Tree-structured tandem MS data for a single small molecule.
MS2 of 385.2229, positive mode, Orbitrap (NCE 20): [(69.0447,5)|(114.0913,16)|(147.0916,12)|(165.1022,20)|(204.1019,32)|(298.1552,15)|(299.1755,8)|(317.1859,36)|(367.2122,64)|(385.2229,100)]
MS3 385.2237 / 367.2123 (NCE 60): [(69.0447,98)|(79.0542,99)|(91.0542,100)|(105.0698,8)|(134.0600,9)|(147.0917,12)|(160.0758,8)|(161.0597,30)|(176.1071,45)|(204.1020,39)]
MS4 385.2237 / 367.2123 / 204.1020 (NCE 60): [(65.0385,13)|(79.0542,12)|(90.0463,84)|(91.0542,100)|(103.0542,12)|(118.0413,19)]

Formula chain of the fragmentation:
C21H29N4O3+, minus H2O gives C21H27N4O2+, minus C9H13N3 gives C12H14NO2+
Adduct: [M+H]+
Formula: C21H28N4O3
Smiles: O=C(c1ccc(CNC2CC(Cn3cccn3)CC2O)cc1)N1CCOCC1
